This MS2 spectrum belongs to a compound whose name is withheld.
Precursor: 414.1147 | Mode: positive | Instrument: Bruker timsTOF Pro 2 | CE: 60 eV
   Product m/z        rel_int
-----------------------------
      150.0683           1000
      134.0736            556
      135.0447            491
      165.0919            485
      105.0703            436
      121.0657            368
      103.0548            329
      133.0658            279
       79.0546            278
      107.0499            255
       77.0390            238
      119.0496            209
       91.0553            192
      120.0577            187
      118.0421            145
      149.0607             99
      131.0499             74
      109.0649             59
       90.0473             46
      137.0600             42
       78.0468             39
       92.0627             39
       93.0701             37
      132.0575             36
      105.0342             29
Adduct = [M+H]+
Formula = C19H24ClNO5S
Name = 5-chloro-N-[2-(3,4-dimethoxyphenyl)ethyl]-2-ethoxy-4-methylbenzene-1-sulfonamide
Smiles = CCOc1cc(C)c(Cl)cc1S(=O)(=O)NCCc1ccc(OC)c(OC)c1
